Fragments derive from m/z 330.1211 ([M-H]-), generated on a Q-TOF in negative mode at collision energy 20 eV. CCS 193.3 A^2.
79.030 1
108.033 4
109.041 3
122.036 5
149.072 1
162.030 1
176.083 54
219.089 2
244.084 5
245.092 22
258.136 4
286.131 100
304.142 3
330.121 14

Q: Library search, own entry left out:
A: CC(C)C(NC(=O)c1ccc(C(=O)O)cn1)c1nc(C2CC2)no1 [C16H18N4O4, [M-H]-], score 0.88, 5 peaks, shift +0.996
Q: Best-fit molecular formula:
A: C15H17N5O4
Q: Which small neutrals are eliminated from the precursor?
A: CO2 (carbon dioxide) to 286.131
Q: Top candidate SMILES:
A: CC(C)C(NC(=O)c1cnc(C(=O)O)cn1)c1nc(C2CC2)no1
